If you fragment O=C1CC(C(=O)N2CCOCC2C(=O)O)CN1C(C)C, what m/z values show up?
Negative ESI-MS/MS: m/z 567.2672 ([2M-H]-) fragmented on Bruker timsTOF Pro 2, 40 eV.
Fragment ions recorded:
m/z,Int.,ion
152.071,0.096,C8H10NO2-
170.082,1.000,C8H12NO3-
239.140,0.069,C12H19N2O3-
283.130,0.426,C13H19N2O5-
CCS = 231.5
